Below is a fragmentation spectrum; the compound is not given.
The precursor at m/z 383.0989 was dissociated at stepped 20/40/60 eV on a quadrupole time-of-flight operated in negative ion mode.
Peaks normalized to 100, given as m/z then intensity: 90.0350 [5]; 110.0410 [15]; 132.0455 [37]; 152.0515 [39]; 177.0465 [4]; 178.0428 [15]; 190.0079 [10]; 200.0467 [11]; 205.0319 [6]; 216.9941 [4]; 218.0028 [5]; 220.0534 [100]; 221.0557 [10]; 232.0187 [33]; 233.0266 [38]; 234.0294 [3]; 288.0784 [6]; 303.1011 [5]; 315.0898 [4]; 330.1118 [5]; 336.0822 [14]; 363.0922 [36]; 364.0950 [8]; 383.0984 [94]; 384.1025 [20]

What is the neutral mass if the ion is [M-H]-? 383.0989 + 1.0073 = 384.1062 Da.
Even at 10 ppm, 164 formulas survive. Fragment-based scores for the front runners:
C11H19ClF2N8OS +0.7 ppm, 90%
C10H19F2N8O2PS +1.1 ppm, 91%
C13H16F4N4O5 +1.3 ppm, 87%
C19H17FN4O2S +1.4 ppm, 93%
Result: C19H17FN4O2S explains the most MS/MS signal at +1.4 ppm, RDBE 13.
Can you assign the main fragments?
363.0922 C19H15N4O2S-, loss of hydrogen fluoride (FH)
336.0822 C18H14N3O2S-, loss of CH2FN
152.0515 C8H7FNO-, loss of C11H9N3OS
132.0455 C8H6NO-, loss of C11H10FN3OS
110.0410 C6H5FN-, loss of C13H11N3O2S
Substructures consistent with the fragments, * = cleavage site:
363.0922 *c1ccc(NC(C)=O)cc1C(=O)Nc1nnc(-c2ccc(C)cc2C)s1
152.0515 *c1cc(NC(C)=O)ccc1F
132.0455 *c1ccc(NC(C)=O)cc1*
110.0410 *Nc1ccc(F)c(*)c1
The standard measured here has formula C19H17FN4O2S and structure CC(=O)Nc1ccc(F)c(C(=O)Nc2nnc(-c3ccc(C)cc3C)s2)c1.
